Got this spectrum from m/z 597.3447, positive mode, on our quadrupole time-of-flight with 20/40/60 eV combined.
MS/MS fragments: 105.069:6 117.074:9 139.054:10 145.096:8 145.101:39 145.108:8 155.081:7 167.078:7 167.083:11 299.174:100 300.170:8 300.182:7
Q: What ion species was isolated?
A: [2M+H]+
Q: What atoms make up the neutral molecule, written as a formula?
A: C18H22N2O2
Q: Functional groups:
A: amide, benzene ring, pyrrolidine
Q: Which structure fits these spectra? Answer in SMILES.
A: Cc1cccc(C2CCCN2C(=O)c2cc(C(C)C)on2)c1
